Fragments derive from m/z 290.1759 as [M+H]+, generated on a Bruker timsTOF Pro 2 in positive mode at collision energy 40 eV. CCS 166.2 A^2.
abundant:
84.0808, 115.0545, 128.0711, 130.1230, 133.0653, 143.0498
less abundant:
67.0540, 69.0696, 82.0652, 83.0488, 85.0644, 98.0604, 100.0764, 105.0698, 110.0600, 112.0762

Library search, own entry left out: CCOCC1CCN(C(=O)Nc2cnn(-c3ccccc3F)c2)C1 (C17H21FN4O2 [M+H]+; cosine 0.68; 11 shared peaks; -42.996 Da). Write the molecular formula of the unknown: C17H23NO3. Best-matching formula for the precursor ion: C17H24NO3+. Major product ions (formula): 143.0498 C10H7O+, 130.1230 C7H16NO+, 84.0808 C5H10N+. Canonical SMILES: CCOCC1CCN(C(=O)C2(O)Cc3ccccc3C2)C1. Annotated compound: 2-[3-(ethoxymethyl)pyrrolidine-1-carbonyl]-2,3-dihydro-1H-inden-2-ol.
